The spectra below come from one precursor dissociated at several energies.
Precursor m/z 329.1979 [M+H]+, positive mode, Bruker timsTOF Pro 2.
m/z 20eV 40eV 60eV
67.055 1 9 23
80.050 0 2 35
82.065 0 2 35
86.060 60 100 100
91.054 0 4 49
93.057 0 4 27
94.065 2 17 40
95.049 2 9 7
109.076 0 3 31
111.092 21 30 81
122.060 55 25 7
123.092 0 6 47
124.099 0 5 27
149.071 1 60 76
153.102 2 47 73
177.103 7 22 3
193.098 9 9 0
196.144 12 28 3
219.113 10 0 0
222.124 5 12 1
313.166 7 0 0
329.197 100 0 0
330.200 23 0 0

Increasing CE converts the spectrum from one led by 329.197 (C18H25N4O2+) to one led by 86.060 (C4H8NO+).
{"fragments": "222.124 C11H16N3O2+; 196.144 C10H18N3O+; 177.103 C10H13N2O+; 153.102 C8H13N2O+; 149.071 C8H9N2O+; 124.099 C7H12N2+; 123.092 C7H11N2+; 122.060 C7H8NO+", "formula": "C18H24N4O2", "smiles": "C1(c2c(C)nn(C)c2C)COCCN1C(=O)Nc1cccc(C)c1"}
